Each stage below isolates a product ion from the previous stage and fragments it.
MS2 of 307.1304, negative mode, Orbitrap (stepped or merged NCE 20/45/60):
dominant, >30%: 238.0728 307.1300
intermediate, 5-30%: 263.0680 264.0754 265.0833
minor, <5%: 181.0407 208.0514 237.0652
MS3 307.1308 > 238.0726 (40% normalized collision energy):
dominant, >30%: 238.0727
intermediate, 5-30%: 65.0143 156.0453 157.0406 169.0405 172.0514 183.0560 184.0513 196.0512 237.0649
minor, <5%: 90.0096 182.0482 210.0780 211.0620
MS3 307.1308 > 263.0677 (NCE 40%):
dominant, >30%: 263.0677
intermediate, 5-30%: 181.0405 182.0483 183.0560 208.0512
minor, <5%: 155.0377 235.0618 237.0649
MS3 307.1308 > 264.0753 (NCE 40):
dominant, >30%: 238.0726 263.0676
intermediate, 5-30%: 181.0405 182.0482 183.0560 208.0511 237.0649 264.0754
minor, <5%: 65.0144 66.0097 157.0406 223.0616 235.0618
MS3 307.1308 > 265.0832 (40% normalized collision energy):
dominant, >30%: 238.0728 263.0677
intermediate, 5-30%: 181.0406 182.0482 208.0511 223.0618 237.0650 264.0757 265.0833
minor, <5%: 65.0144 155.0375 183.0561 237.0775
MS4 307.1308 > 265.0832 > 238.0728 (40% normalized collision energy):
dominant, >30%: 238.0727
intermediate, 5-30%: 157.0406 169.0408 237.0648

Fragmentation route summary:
C16H15N6O- -(C3H8)-> C13H7N6O-
C16H15N6O- -(C3H7)-> C13H8N6O-
C16H15N6O- -(C3H6)-> C13H9N6O- -(CHN)-> C12H8N5O-
adduct: [M-H]-
formula: C16H16N6O
class: Organoheterocyclic compounds > Indoles and derivatives > Hydroxyindoles
smiles: CC(C)n1nc(-c2cc3cc(O)ccc3[nH]2)c2c(N)ncnc21
